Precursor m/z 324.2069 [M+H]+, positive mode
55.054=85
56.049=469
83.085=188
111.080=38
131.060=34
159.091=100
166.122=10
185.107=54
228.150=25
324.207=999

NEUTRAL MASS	323.1998
CANDIDATE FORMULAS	C20H25N3O (-0.4 ppm), C12H29N5O3S (+1.6 ppm), C15H25F4N3 (+3.6 ppm); 7 CHNOPSFCl formulas within 5 ppm
FORMULA	C20H25N3O
PRECURSOR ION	C20H26N3O+
FRAGMENTS	185.107 C12H13N2+, 159.091 C10H11N2+, 83.085 C6H11+, 56.049 C3H6N+, 55.054 C4H7+
RDBE	10
SMILES	C1CCC(CC(=O)N2CC(n3c(C4CC4)nc4ccccc43)C2)C1
INSTRUMENT	Orbitrap ID-X
COLLISION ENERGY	stepped or merged NCE 20/45/60
